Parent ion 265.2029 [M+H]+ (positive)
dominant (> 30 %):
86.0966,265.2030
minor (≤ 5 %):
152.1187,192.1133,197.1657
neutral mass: 264.1950
formula: C14H24N4O
fragments: 86.0966 C5H12N+
smiles: CCN(CC)CC(=O)N1CCCC1Cn1cccn1
instrument: Bruker timsTOF Pro 2
collision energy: 20 eV
ccs: 157.9
